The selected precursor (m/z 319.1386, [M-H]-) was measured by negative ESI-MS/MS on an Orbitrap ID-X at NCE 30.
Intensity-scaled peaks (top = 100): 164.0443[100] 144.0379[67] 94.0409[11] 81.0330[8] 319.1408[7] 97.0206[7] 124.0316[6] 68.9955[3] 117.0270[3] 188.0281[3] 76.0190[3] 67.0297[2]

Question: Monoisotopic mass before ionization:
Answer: 320.1460
Question: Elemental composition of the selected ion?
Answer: C13H18F3N4O2-
Question: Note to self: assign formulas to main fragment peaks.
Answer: 164.0443 C5H5F3N3-; 144.0379 C5H4F2N3-; 94.0409 C4H4N3-
Question: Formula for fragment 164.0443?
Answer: C5H5F3N3-
Question: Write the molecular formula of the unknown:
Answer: C13H19F3N4O2
Question: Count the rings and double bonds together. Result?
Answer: 5
Question: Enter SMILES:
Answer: n1(CC(F)(F)F)cc(NC(=O)NC2CCOC(C)(C)C2)cn1
